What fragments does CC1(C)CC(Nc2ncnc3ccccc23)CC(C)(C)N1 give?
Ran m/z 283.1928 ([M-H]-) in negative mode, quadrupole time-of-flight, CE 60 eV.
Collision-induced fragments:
idx	m/z (Th)	RelativeIntensity	label
1	117.045	731
2	142.041	165	C8H4N3-
3	144.057	1000	C8H6N3-
Ion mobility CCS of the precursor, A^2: 175.7
